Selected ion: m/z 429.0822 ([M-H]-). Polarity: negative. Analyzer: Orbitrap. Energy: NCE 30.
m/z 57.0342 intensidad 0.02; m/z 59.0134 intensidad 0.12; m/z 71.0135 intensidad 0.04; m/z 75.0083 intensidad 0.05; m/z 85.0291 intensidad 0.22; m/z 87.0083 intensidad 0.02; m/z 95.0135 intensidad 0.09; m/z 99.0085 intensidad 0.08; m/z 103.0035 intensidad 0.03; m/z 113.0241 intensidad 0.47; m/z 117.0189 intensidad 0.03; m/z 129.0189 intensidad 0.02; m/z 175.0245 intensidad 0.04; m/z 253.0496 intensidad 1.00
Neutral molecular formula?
C21H18O10
Which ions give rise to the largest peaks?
253.0496 C15H9O4-, 113.0241 C5H5O3-, 95.0135 C5H3O2-, 85.0291 C4H5O2-, 59.0134 C2H3O2-
Which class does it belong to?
Phenylpropanoids and polyketides > Flavonoids > Flavonoid glycosides
Putative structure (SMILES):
c1c(OC2OC(C(=O)O)C(O)C(O)C2O)cc2oc(-c3ccccc3)cc(=O)c2c1O
Which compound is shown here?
Chrysin 7-glucuronide
Most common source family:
Lamiaceae
